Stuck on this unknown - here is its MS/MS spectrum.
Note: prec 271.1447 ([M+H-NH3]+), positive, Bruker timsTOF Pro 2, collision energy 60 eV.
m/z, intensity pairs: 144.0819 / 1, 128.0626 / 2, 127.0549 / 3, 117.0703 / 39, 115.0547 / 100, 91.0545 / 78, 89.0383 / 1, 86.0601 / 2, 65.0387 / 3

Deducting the [M+H-NH3]+ adduct from the precursor gives 271.1447 + 16.0193 = 287.1640 Da.
Elemental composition C16H21N3O2 (+2.1 ppm, RDBE 8), picked from 14 formulas within 10 ppm.
Identify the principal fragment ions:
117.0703 C9H9+, loss of C7H10N2O2
115.0547 C9H7+, loss of C7H12N2O2
91.0545 C7H7+, loss of C9H12N2O2; benzyl/tropylium
Which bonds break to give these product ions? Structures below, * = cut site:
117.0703 *CCC(*)c1ccccc1
115.0547 *CCC(*)c1ccccc1
91.0545 *C(*)c1ccccc1
Pretty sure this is c1(C)noc(C)c1N(C)C(=O)CCC(N)c1ccccc1 - formula checks out as C16H21N3O2.
